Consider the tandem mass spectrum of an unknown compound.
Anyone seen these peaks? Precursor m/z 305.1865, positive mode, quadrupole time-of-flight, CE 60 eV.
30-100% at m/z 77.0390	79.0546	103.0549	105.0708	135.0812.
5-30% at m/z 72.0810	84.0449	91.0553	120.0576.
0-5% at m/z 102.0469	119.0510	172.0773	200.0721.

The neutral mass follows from [M+H]+ as 305.1865 - 1.0073 = 304.1792 Da.
Within 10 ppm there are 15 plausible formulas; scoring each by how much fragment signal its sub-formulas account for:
C10H24N8OS -0.5 ppm, 83%
C17H24N2O3 +1.7 ppm, 98%
C11H25N6O2P +5.1 ppm, 84%
C10H21FN8O2 +6.8 ppm, 85%
C15H23F3N2O +9.8 ppm, 82%
The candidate C17H24N2O3 wins on explained fragment intensity; error +1.7 ppm, RDBE 7.
Working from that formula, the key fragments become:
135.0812 C9H11O+, loss of C8H14N2O2
120.0576 C8H8O+, loss of C9H17N2O2
105.0708 C8H9+, loss of C9H16N2O3
103.0549 C8H7+, loss of C9H18N2O3
91.0553 C7H7+, loss of C10H18N2O3; benzyl/tropylium
79.0546 C6H7+, loss of C11H18N2O3
77.0390 C6H5+, loss of C11H20N2O3; phenyl
Cleavage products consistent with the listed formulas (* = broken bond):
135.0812 *CCc1ccccc1OC
120.0576 *Cc1ccccc1OC
105.0708 *CCc1ccccc1*
103.0549 *CCc1ccccc1*
Structure: COc1ccccc1CCNC(=O)C1CC(=O)N(C(C)C)C1 (C17H24N2O3).
